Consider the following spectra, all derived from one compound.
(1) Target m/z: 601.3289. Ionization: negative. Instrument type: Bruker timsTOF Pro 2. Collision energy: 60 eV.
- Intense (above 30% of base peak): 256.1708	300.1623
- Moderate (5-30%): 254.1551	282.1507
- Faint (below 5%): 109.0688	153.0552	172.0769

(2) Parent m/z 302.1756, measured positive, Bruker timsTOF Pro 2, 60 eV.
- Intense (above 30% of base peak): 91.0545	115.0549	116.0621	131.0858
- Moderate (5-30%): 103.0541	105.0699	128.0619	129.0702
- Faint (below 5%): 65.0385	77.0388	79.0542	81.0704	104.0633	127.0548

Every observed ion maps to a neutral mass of 301.1681 from 601.3289 as [2M-H]-; 301.1683 from 302.1756 as [M+H]+.
Formula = C18H23NO3
Fragments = from the [M+H]+ precursor, 131.0858 C10H11+, 129.0702 C10H9+, 116.0621 C9H8+, 115.0549 C9H7+, 91.0545 C7H7+
Smiles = O=C(O)C1CCCC(C(=O)NCc2ccc(C3CC3)cc2)C1
